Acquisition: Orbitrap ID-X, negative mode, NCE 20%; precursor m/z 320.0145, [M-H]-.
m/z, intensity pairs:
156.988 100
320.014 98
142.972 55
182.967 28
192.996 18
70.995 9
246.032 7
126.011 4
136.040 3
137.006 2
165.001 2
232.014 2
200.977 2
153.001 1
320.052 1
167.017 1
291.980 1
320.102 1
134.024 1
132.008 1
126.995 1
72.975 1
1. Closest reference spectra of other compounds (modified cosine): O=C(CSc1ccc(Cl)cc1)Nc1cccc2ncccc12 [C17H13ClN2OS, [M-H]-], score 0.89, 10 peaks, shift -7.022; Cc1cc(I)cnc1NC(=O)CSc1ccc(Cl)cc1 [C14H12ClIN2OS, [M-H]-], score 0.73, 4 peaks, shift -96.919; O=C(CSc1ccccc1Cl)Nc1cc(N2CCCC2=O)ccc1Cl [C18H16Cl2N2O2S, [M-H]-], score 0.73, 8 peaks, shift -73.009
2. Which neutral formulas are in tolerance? C10H12ClF4NO2S (+1.4 ppm), C13H14ClF2NS2 (-2.0 ppm), C15H12ClNO3S (-2.7 ppm), C14H9FNO5P (+4.8 ppm); 41 CHNOPSFCl formulas within 5 ppm
3. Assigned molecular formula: C15H12ClNO3S
4. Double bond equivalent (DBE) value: 10
5. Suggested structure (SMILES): O=C(CSc1ccc(Cl)cc1)Nc1ccc2c(c1)OCO2
